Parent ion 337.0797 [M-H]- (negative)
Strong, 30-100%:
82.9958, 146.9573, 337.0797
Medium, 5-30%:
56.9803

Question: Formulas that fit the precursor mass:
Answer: C14H18N4O2S2 (-0.4 ppm), C24H15Cl (+2.2 ppm), C16H16ClF5 (+2.7 ppm), C22H11FN2O (+4.2 ppm); 53 CHNOPSFCl formulas within 5 ppm
Question: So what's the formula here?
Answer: C14H18N4O2S2
Question: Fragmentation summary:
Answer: 146.9573 C4H3O2S2-, 82.9958 C4H3S-
Question: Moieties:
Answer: sulfonamide; pyrrolidine; thiophene; pyrimidine
Question: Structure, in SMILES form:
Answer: Cc1nc(N2CCCC2)nc(C)c1NS(=O)(=O)c1cccs1
Question: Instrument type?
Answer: Orbitrap ID-X, MSn scans merged into one pseudo-MS2
Question: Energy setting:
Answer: stepped or merged NCE 20/40/45/60
